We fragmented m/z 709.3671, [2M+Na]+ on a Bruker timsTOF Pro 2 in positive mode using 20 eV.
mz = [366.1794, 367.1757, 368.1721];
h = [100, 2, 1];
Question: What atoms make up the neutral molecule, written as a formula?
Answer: C19H25N3O3
Question: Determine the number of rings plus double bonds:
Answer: 9
